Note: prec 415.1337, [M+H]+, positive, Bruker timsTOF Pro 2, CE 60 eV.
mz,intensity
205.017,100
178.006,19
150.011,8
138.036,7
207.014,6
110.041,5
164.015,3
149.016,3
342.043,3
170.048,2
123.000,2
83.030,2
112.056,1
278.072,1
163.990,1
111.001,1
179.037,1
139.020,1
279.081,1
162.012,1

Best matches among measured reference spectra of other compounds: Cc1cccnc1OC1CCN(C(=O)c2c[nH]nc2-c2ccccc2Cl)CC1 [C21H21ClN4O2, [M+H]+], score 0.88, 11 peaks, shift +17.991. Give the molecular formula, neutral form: C21H20ClFN4O2. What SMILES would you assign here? CC(C)(C)n1cc(C(=O)Nc2ccc(F)c(C(N)=O)c2)c(-c2ccccc2Cl)n1.
